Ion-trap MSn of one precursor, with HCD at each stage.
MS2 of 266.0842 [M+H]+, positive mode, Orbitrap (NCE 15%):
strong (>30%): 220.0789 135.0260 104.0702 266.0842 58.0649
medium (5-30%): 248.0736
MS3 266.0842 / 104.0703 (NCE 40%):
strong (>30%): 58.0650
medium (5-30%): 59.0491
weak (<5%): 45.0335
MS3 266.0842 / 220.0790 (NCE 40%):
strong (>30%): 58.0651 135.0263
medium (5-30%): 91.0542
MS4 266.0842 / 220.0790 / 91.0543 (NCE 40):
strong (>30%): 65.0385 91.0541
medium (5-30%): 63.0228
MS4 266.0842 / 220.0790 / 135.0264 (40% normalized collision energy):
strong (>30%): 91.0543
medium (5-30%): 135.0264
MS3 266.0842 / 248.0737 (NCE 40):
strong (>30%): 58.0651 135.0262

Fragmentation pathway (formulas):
C13H16NO3S+, minus C9H6OS gives C4H10NO2+
C13H16NO3S+, minus CH2O2 gives C12H14NOS+, minus C5H7NOS gives C7H7+
C13H16NO3S+, minus CH2O2 gives C12H14NOS+, minus C4H7NO gives C8H7S+
C13H16NO3S+, minus H2O gives C13H14NO2S+
Formula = C13H15NO3S
Smiles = CC(C)(NC(=O)C1CSc2ccccc21)C(=O)O
